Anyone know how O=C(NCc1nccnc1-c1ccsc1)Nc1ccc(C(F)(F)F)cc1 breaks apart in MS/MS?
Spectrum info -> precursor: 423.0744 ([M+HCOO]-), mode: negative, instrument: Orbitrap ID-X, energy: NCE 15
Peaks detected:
160.0371; 100
190.0435; 9
216.0226; 99
377.0679; 70
